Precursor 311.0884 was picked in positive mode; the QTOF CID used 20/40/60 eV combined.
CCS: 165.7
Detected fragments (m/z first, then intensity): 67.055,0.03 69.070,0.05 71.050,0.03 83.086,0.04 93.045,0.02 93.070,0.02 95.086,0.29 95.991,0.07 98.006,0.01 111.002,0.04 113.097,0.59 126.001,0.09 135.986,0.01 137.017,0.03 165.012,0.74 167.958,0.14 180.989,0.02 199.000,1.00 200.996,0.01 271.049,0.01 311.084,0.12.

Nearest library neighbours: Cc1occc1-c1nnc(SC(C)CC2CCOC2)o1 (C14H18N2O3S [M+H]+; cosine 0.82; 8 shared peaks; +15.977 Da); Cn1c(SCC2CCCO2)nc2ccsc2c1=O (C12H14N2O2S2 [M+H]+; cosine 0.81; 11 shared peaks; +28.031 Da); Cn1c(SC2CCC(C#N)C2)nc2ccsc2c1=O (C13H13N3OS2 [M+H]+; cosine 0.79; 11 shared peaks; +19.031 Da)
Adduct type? [M+H]+
Monoisotopic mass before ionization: 310.0810
What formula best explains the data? C14H18N2O2S2
Total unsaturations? 7
2D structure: CC(Sc1nc2ccsc2c(=O)n1C)C1CCOCC1
